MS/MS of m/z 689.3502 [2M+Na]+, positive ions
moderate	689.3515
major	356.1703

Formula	C16H23N5O3
Precursor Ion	C32H46N10NaO6+
Instrument	Bruker timsTOF Pro 2
Collision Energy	20 eV
Ccs	264.1
